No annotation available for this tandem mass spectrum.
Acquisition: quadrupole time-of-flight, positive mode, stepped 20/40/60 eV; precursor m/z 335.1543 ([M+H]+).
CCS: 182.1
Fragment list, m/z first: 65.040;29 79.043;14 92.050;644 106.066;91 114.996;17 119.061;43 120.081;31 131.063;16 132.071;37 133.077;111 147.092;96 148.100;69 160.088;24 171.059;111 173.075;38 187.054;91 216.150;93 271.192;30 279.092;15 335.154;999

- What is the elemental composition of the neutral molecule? C16H22N4O2S
- Deduced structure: CC(C)Cn1cnc(S(=O)(=O)N(Cc2cccnc2)C2CC2)c1
- Chemical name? N-cyclopropyl-1-(2-methylpropyl)-N-[(pyridin-3-yl)methyl]-1H-imidazole-4-sulfonamide
